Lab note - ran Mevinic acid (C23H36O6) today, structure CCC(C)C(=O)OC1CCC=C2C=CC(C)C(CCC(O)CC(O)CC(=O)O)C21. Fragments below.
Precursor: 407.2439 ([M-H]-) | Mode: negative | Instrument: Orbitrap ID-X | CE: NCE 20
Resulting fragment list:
LARGE	407.242 [C23H35O6-], 305.174 [C18H25O4-], 59.014 [C2H3O2-], 101.061 [C5H9O2-]
MEDIUM	85.029 [C4H5O2-]
